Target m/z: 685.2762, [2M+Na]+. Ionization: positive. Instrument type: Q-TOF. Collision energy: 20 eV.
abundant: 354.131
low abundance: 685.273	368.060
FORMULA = C19H17N5O
FRAGMENTS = 354.131 C19H17N5NaO+
